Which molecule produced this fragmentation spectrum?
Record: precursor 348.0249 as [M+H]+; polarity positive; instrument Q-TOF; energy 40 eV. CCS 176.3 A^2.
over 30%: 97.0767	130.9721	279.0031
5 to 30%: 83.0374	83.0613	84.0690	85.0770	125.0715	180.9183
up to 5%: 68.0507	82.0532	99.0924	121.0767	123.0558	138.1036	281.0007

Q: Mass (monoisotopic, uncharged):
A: 347.0165
Q: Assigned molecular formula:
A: C12H14ClN3O3S2
Q: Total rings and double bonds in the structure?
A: 7
Q: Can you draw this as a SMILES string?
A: O=S(=O)(c1ccc(Cl)s1)N1CCN(Cc2ccon2)CC1
